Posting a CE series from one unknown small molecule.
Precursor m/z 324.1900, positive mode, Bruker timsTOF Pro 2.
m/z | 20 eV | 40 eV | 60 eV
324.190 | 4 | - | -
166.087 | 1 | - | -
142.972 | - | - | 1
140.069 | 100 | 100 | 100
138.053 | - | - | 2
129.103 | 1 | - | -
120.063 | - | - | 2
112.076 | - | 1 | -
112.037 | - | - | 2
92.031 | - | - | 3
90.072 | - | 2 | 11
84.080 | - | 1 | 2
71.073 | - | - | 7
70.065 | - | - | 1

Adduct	[M+H]+
Fragments	140.069 C5H9F3N+
Formula	C14H24F3N3O2
Name	4-{2-[methyl(2,2,2-trifluoroethyl)amino]propanoyl}-3-(2-methylpropyl)piperazin-2-one
Smiles	CC(C)CC1C(=O)NCCN1C(=O)C(C)N(C)CC(F)(F)F
